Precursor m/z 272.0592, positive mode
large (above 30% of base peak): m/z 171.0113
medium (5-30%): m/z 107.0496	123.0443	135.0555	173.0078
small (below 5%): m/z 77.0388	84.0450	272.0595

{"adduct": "[M+H]+", "formula": "C11H13NO5S", "fragments": "171.0113 C7H7O3S+; 107.0496 C7H7O+", "diagnostic_ions": "77.0388 = phenyl", "groups": "carboxylic acid; methoxy; sulfonamide; benzene ring", "smiles": "c1cc(S(=O)(=O)N2CC(C(=O)O)C2)ccc1OC", "name": "1-(4-methoxybenzenesulfonyl)azetidine-3-carboxylic acid", "instrument": "Bruker timsTOF Pro 2", "collision_energy": "20 eV", "ccs": "156.1"}
